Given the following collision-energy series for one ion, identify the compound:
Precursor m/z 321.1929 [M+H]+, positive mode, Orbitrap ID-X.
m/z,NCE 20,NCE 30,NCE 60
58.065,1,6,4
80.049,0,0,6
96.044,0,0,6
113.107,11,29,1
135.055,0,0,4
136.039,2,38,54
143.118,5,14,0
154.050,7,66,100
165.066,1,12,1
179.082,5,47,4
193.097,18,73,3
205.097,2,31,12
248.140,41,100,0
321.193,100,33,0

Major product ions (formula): 248.140 C13H18N3O2+, 205.097 C11H13N2O2+, 193.097 C10H13N2O2+, 179.082 C9H11N2O2+, 165.066 C8H9N2O2+, 143.118 C7H15N2O+, 136.039 C7H6NO2+, 113.107 C6H13N2+
Empirical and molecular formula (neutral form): C16H24N4O3
Propose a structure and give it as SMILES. C1CCN(C(=O)c2cccn(C)c2=O)CCN1CC(=O)NCC
